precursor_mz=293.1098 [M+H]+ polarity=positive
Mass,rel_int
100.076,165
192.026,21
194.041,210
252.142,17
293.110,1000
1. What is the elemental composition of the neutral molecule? C15H14F2N2O2
2. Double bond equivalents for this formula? 9
3. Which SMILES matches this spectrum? O=C(c1cnc2c(F)ccc(F)c2c1)N1CCCC(O)C1
4. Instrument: Orbitrap ID-X
5. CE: 20% (normalized)
